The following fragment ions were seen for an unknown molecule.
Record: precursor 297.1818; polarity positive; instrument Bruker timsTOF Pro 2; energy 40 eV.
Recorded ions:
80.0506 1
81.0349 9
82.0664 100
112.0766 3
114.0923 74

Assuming [M+H]+, what neutral mass results? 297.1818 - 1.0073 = 296.1745 Da.
For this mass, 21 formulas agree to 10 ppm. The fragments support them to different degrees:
C15H24N2O4 +3.1 ppm, 100%
C13H21FN6O -5.3 ppm, 100%
C8H21FN8O3 +8.3 ppm, 100%
Tie-break: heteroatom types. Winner C15H24N2O4 (+3.1 ppm, RDBE 5); runner-up C13H21FN6O needs more element kinds.
Peak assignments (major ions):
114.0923 C6H12NO+, loss of C9H13NO3
112.0766 C6H10NO+, loss of C9H15NO3
82.0664 C5H8N+, loss of C10H17NO4
81.0349 C5H5O+, loss of C10H20N2O3
Confirmed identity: (2S,4S)-N-[(furan-2-yl)methyl]-4-methoxy-N-(2-methoxyethyl)-1-methylpyrrolidine-2-carboxamide, C15H24N2O4, COCCN(Cc1ccco1)C(=O)C1CC(OC)CN1C
